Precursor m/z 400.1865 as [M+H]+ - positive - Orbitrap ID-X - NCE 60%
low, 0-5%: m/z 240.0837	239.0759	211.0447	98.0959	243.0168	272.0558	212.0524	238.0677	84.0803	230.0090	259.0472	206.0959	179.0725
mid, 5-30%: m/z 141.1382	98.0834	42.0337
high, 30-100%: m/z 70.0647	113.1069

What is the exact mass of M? 399.1803. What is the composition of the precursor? C22H30N3S2+. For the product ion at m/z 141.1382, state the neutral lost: C14H13NS2. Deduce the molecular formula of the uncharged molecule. C22H29N3S2. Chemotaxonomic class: Phenothiazines. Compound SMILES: CCSc1ccc2c(c1)N(CCCN1CCN(C)CC1)c1ccccc1S2. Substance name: thiethylperazine.
